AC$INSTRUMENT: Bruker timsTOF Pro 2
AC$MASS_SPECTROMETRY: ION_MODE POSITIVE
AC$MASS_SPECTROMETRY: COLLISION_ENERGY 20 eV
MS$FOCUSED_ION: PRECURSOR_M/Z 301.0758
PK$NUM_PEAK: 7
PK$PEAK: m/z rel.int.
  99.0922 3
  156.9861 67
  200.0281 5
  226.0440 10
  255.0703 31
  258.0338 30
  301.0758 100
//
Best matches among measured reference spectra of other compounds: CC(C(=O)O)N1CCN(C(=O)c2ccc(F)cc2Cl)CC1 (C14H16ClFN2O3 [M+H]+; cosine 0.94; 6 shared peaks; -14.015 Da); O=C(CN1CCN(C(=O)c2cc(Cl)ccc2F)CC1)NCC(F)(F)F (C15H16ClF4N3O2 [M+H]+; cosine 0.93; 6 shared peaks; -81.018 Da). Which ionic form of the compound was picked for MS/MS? [M+H]+. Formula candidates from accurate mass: C9H15F3N4S2 (-1.7 ppm), C13H14ClFN2O3 (+2.8 ppm), C9H7F3N8O (-3.2 ppm), C9H18FN2O4PS (-7.9 ppm), C9H15F6O2P (-9.5 ppm); 53 CHNOPSFCl formulas within 10 ppm. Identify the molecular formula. C13H14ClFN2O3. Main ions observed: 258.0338 C11H10ClFNO3+, 255.0703 C12H13ClFN2O+, 156.9861 C7H3ClFO+. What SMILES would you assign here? O=C(O)CN1CCN(C(=O)c2c(F)cccc2Cl)CC1.
